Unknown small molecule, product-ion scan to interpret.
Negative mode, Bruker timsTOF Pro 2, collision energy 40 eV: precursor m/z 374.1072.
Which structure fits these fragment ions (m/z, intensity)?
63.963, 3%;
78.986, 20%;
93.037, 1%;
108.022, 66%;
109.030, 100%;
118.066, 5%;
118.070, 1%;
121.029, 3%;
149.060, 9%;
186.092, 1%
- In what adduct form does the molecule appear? [M-H]-
- Computed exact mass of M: 375.1140
- Parent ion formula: C19H20NO5S-
- What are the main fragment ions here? 109.030 C6H5O2-, 108.022 C6H4O2-, 78.986 CH3O2S-
- Note: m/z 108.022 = C6H4O2-
- To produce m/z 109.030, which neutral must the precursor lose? C13H15NO3S
- Elemental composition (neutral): C19H21NO5S
- What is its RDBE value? 10
- Present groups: amide, sulfone, benzene ring
- Resolved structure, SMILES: CC1Oc2ccccc2OC1C(=O)NCc1ccc(CS(C)(=O)=O)cc1
